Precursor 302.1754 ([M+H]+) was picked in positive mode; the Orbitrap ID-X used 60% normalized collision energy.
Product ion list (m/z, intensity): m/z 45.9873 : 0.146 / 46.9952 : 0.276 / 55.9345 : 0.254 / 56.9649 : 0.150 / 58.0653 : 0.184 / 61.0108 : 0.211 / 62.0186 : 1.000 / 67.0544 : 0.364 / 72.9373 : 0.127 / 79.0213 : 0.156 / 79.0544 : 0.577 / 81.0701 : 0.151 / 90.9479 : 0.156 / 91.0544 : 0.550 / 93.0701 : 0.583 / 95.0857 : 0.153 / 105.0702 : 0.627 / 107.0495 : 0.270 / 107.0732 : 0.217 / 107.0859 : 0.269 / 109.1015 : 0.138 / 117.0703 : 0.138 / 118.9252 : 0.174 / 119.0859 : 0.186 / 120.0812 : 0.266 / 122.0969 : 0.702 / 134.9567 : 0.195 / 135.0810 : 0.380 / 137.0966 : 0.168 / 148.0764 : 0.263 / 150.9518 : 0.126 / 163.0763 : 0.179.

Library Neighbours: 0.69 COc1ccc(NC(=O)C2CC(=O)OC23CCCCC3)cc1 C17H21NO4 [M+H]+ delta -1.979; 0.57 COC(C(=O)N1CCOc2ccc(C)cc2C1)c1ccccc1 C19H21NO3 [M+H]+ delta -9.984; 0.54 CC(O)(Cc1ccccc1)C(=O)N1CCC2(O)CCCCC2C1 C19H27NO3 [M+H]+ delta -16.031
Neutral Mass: 301.1678
Formula: C18H23NO3
Precursor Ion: C18H24NO3+
Fragments: 122.0969 C8H12N+, 105.0702 C8H9+, 93.0701 C7H9+
Smiles: Cc1ccc(C)c(NC(=O)C2CC(=O)OC23CCCCC3)c1
Name: N-(2,5-dimethylphenyl)-2-oxo-1-oxaspiro[4.5]decane-4-carboxamide
